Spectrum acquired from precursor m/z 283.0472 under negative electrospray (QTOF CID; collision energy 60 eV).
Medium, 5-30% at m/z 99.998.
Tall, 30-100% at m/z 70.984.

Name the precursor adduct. [M-H]-
Mass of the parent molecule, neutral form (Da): 284.0543
Possible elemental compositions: C11H10F2N4OS (+0.5 ppm), C12H16Cl2F2O (-0.5 ppm), C6H13F4N2O4P (-1.5 ppm), C12H11F2N2O2P (+6.5 ppm), C5H12F4N4O3S (-7.6 ppm); 45 CHNOPSFCl formulas within 10 ppm
Which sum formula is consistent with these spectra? C11H10F2N4OS
Write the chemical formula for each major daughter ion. 99.998 C2H2N3S-
Which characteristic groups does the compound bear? urea; benzene ring; aryl fluoride
Can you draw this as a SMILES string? N(CCc1cc(F)cc(F)c1)C(=O)Nc1cnns1
Identity: 1-[2-(3,5-difluorophenyl)ethyl]-3-(1,2,3-thiadiazol-5-yl)urea
